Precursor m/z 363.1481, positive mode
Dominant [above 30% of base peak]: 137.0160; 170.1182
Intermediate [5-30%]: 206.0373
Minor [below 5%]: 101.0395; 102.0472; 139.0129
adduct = [M+H]+
neutral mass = 362.1397
candidate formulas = C12H22F4N4O2S (+2.4 ppm), C19H23ClN2O3 (+3.0 ppm), C12H17F3N8O2 (-5.1 ppm); 97 CHNOPSFCl formulas within 10 ppm
formula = C19H23ClN2O3
precursor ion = C19H24ClN2O3+
smiles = C1(C)CCC(C(=O)O)C(C)N1Cc1nc(C)c(-c2ccc(Cl)cc2)o1
instrument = Bruker timsTOF Pro 2
collision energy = 40 eV
ccs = 191.1
